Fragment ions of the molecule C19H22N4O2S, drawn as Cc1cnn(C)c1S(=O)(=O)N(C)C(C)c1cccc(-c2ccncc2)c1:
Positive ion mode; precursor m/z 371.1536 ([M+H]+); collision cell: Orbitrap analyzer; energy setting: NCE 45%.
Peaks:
197.1073 = 100;
97.0759 = 50;
182.0965 = 33;
190.0645 = 33;
183.1042 = 10;
155.0729 = 3;
211.1231 = 2;
371.1531 = 2
